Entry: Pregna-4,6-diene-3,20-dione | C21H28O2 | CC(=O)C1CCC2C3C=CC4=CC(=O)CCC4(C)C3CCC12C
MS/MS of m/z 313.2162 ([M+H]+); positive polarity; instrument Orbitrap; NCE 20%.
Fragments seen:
strong (>30%): 295.2070 [C21H27O+] 313.2173 [C21H29O2+]
medium (5-30%): 85.0648 [C5H9O+] 173.0968 [C12H13O+] 199.1127 [C14H15O+] 229.1594 [C16H21O+] 239.1443 [C17H19O+] 253.1959 [C19H25+] 255.1754 [C18H23O+] 269.1910 [C19H25O+] 271.2068 [C19H27O+] 277.1961
